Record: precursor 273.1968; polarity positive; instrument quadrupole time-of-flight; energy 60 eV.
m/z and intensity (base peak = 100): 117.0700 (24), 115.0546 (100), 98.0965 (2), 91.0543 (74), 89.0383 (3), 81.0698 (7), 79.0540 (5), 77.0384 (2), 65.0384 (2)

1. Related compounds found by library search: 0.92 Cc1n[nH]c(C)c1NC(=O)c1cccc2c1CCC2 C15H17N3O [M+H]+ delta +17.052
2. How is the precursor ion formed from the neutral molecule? [M+H]+
3. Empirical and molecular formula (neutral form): C17H24N2O
4. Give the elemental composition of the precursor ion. C17H25N2O+
5. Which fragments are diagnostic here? 91.0543 = benzyl/tropylium
6. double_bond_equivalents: 7
7. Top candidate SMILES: CC(=O)NC1CCC(NCC2Cc3ccccc32)CC1
8. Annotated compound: N-{4-[({bicyclo[4.2.0]octa-1,3,5-trien-7-yl}methyl)amino]cyclohexyl}acetamide
